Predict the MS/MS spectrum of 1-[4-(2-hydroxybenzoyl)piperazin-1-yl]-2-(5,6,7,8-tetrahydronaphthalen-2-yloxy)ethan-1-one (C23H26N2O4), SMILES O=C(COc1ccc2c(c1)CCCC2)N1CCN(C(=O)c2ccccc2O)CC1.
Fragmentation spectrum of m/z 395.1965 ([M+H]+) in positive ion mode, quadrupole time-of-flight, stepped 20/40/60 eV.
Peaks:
87.092 <8>[C4H11N2+] 91.055 <6>[C7H7+] 93.034 <4>[C6H5O+] 99.092 <8>[C5H11N2+] 121.029 <41>[C7H5O2+] 131.086 <5>[C10H11+] 161.096 <13>[C11H13O+] 232.133 <3>[C14H18NO2+] 257.165 <3>[C16H21N2O+] 275.176 <100>[C16H23N2O2+] 395.197 <16>[C23H27N2O4+]
Collision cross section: 197.6
